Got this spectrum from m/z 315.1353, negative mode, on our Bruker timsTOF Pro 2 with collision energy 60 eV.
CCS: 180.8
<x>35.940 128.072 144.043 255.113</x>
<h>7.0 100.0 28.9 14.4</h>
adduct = [M-H]-
formula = C17H20N2O4
precursor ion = C17H19N2O4-
fragments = 255.113 C15H15N2O2-, 128.072 C6H10NO2-
smiles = COc1ccc2[nH]cc(CC(=O)N3CCCCC3C(=O)O)c2c1
